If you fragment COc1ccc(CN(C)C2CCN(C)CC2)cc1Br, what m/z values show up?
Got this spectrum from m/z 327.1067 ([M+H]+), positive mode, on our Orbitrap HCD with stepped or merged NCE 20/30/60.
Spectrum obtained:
55.0541 : 0.06
70.0649 : 0.06
77.0384 : 0.07
95.0490 : 0.05
98.0962 : 0.30
105.0334 : 0.16
105.0446 : 0.02
198.9752 : 1.00
327.1067 : 0.25
